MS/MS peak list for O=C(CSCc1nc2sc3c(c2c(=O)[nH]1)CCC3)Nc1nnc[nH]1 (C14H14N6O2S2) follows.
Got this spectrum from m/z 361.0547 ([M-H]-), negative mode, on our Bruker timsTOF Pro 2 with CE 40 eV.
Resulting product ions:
minor: 95.037 / 148.022
moderate: 109.016 / 125.047 / 127.009 / 155.004 / 156.011 / 203.029
major: 83.037 / 205.044 / 235.001
